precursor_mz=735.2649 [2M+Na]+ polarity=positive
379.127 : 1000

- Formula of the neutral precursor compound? C19H20N2O5
- Assigned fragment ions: 379.127 C19H20N2NaO5+
- MS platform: Bruker timsTOF Pro 2
- Energy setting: 60 eV
- CCS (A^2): 248.0
